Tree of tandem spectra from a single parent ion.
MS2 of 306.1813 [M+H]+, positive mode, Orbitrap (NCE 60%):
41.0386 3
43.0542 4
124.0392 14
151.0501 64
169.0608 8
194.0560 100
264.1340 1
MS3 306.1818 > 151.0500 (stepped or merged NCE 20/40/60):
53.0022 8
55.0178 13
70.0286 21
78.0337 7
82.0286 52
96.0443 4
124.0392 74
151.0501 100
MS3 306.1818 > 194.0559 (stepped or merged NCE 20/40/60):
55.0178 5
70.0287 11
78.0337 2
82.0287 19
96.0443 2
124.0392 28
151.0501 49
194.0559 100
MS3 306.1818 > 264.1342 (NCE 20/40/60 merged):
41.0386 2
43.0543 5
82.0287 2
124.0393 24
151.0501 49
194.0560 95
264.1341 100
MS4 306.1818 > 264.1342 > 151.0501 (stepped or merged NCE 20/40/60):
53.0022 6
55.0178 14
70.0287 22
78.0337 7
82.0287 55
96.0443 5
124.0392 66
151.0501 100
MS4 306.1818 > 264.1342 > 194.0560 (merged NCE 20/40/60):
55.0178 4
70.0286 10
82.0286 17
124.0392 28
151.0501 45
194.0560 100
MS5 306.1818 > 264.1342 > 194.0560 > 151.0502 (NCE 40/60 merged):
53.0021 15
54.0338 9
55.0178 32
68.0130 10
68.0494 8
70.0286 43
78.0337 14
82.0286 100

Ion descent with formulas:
C16H24N3O3+ -(C8H16)-> C8H8N3O3+
C16H24N3O3+ -(C3H6)-> C13H18N3O3+ -(C5H10)-> C8H8N3O3+ -(CHNO)-> C7H7N2O2+
Formula: C16H23N3O3
Smiles: O=c1c2c(OCCC)ccnc2n(C)c(=O)n1CCC(C)C
